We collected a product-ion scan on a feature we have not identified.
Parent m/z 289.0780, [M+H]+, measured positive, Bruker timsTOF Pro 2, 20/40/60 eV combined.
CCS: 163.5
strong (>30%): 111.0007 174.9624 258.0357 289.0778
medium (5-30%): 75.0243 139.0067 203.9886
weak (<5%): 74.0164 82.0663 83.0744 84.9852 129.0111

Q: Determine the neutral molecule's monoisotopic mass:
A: 288.0699
Q: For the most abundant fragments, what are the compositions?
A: 258.0357 C11H13ClNO2S+; 174.9624 C6H4ClO2S+; 111.0007 C4H3N2S+
Q: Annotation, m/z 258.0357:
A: C11H13ClNO2S+
Q: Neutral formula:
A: C12H17ClN2O2S
Q: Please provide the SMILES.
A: CNC1CCCN(S(=O)(=O)c2ccc(Cl)cc2)C1
